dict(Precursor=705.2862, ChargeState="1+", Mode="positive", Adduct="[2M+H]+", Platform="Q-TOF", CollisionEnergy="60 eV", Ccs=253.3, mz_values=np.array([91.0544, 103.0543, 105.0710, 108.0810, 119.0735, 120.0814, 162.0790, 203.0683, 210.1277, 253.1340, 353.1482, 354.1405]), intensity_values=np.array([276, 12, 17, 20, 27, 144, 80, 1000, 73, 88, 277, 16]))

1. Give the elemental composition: C18H19F3N2O2
2. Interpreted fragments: 253.1340 C16H17N2O+; 203.0683 C10H10F3O+; 162.0790 C9H10N2O+; 91.0544 C7H7+
3. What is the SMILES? O=C(NCc1ccccc1)NCc1ccc(COCC(F)(F)F)cc1
